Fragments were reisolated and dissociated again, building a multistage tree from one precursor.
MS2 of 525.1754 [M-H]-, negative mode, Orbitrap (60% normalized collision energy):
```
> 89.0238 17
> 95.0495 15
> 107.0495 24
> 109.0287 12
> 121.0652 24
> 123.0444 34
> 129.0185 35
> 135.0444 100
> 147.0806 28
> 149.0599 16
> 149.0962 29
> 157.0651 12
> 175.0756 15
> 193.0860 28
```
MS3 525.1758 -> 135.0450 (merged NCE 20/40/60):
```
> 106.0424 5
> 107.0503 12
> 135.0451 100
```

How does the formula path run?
C28H29O10- -(C20H22O8)-> C8H7O2-
- What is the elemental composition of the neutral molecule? C28H30O10
- Superclass/class: Lipids and lipid-like molecules > Steroids and steroid derivatives
- Natural-product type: Terpenoids / Steroids
- Predicted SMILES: CC12CC3OC(=O)C1COC14OC5(C2C1=O)C(O)(CCC1C4CC2OC24CC=CC(=O)C14C)C(=O)OC35C
- Title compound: Physalin F
